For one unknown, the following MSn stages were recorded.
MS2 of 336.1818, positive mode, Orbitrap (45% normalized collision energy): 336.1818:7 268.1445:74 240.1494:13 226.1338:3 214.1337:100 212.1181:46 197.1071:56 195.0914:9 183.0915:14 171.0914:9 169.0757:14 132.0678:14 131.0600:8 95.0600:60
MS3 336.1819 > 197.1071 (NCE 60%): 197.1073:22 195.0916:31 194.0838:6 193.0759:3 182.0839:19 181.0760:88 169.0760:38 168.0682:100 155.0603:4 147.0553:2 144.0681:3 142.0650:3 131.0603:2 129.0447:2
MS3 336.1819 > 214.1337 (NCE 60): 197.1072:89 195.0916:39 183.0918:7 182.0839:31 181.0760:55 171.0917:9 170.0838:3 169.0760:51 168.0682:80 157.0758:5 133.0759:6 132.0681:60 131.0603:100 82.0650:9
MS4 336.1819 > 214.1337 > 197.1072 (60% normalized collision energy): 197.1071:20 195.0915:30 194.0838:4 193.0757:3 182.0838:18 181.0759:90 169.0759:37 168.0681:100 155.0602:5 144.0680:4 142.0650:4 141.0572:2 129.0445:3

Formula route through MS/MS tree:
C19H22N5O+ -(C6H9N3O)-> C13H13N2+
C19H22N5O+ -(C6H6N2O)-> C13H16N3+ -(H3N)-> C13H13N2+
- By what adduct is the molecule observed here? [M+H]+
- Neutral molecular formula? C19H21N5O
- Give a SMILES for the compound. CC(C(=O)N1CCC(c2ccc3cccnc3n2)CC1)n1cccn1
- Which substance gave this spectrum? 1-[4-(1,8-naphthyridin-2-yl)piperidin-1-yl]-2-(1H-pyrazol-1-yl)propan-1-one
